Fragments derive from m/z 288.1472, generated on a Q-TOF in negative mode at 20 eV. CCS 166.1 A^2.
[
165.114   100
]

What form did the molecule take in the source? [M-H]-. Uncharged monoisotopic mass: 289.1539. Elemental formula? C14H19N5O2. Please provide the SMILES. CN1CCN(C(=O)NCc2ccoc2)CC1c1ncc[nH]1.
